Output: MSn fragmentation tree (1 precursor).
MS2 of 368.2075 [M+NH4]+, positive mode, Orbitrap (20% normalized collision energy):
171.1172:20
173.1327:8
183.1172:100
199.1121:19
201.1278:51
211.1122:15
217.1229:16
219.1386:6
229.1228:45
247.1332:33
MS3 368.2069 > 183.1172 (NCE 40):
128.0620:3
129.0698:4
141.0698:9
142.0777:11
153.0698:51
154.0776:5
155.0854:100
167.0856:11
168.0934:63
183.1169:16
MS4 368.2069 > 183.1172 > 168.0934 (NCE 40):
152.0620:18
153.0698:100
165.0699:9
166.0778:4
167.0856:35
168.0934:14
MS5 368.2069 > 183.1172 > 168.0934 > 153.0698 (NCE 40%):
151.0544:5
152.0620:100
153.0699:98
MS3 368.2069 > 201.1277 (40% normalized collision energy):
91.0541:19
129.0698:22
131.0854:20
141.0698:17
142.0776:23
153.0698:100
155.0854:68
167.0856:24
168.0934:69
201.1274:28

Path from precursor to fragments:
C19H30NO6+ -(C5H15NO6)-> C14H15+ -(CH3)-> C13H12+ -(CH3)-> C12H9+
C19H30NO6+ -(C5H13NO5)-> C14H17O+
Formula: C19H26O6
Class: Lipids and lipid-like molecules > Prenol lipids > Terpene lactones
Smiles: C=C(C)C(=O)OC1CC(CO)CCCC(CO)=CC2OC(=O)C(=C)C21
